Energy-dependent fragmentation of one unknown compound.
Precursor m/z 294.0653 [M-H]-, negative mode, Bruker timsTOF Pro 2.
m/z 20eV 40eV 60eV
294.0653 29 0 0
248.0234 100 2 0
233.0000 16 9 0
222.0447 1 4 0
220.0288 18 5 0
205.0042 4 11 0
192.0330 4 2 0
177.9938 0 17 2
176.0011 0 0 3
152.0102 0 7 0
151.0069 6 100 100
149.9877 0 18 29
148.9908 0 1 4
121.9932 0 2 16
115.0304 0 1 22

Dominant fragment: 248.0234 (C11H7ClN3O2-) at low energy, 151.0069 (C7H4ClN2-) at high energy.
Formula	C13H14ClN3O3
Name	ethyl 2-[1-(5-chloro-1H-indazol-3-yl)-N-methylformamido]acetate
Smiles	CCOC(=O)CN(C)C(=O)c1n[nH]c2ccc(Cl)cc12
